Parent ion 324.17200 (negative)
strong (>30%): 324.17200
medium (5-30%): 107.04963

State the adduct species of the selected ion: [M-H]-
From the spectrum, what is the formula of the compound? C19H23N3O2
Detected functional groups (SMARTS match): amide, phenol, benzene ring, piperidine, imidazole
Which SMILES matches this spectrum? Cc1ccc(O)cc1C(=O)N1CCCC2c3ncn(C)c3CCC21
Instrument: Orbitrap ID-X
Collision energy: merged NCE 20/60
